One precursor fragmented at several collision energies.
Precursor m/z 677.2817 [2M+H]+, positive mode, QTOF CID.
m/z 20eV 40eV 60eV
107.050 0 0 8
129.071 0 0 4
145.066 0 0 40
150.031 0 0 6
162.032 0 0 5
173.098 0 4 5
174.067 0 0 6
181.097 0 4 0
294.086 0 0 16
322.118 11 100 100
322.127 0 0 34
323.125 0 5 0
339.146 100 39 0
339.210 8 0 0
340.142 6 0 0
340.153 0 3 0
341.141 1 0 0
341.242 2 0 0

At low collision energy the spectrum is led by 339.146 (C18H19N4O3+); at high energy, 322.118 (C18H16N3O3+) takes over.
Product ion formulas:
339.146 C18H19N4O3+, 322.118 C18H16N3O3+, 294.086 C16H12N3O3+, 145.066 C10H9O+
Determine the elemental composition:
C18H18N4O3
Translate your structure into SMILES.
NC(=O)c1nccnc1C(=O)N1CCC2(CCc3ccccc3O2)C1
